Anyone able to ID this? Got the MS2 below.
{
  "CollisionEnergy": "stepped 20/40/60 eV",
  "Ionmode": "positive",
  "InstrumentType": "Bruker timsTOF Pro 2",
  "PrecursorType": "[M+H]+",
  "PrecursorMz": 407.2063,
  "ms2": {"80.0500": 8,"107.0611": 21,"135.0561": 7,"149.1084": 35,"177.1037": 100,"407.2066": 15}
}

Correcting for [M+H]+, the parent compound comes out at 407.2063 - 1.0073 = 406.1990 Da.
Elemental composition C21H25F3N4O (+2.4 ppm, RDBE 10), picked from 102 formulas within 10 ppm.
Consistent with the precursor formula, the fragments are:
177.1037 C10H13N2O+, loss of C11H13F3N2
135.0561 C7H7N2O+, loss of C14H19F3N2
80.0500 C5H6N+, loss of C16H20F3N3O
This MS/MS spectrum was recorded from C(CC)n1ncc(C(=O)NC2CCN(c3ccc(C(F)(F)F)cc3)C2)c1C1CC1, which has the formula C21H25F3N4O.
